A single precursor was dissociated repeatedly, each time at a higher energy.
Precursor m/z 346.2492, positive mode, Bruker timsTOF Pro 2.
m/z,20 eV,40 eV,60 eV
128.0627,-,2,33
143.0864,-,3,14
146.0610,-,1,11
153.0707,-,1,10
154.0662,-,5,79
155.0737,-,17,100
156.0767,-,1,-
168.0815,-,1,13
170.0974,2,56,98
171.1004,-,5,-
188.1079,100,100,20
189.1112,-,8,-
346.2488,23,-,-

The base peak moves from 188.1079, C12H14NO+, at the lowest energy to 155.0737, C11H9N+, at the highest.
- Precursor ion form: [M+H]+
- Fragment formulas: 188.1079 C12H14NO+, 170.0974 C12H12N+, 168.0815 C12H10N+, 155.0737 C11H9N+, 154.0662 C11H8N+, 146.0610 C9H8NO+, 143.0864 C11H11+, 128.0627 C10H8+
- Which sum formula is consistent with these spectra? C20H31N3O2
- Name: 1-(2-methoxyethyl)-2-methyl-4-[5-methyl-2-(pyrrolidin-1-yl)benzoyl]piperazine
- Elucidated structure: C(=O)(c1cc(C)ccc1N1CCCC1)N1CCN(CCOC)C(C)C1
